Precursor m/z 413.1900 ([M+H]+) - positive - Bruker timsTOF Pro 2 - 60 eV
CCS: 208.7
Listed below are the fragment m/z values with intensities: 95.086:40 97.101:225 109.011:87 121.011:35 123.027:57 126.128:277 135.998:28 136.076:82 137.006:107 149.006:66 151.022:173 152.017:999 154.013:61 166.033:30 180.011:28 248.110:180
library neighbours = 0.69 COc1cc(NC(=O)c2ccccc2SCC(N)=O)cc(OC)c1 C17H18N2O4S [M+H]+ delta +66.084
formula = C23H28N2O3S
groups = amide, methoxy, thioether, benzene ring
smiles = COc1cccc(NC(=O)c2ccccc2SCC(=O)NCC2CCCCC2)c1
name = 2-({[(cyclohexylmethyl)carbamoyl]methyl}sulfanyl)-N-(3-methoxyphenyl)benzamide
